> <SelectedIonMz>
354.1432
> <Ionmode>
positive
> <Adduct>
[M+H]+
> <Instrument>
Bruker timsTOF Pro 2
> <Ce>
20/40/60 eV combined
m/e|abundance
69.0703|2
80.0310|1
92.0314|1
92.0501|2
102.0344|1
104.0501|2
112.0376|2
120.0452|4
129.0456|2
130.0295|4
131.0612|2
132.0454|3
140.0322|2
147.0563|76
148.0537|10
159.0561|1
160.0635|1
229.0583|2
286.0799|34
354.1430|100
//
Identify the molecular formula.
C17H18F3N3O2
m/z 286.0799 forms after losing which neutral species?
C5H8
SMILES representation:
C(C)(C1CC1)N(CC(F)(F)F)C(=O)Cn1cnc2ccccc2c1=O
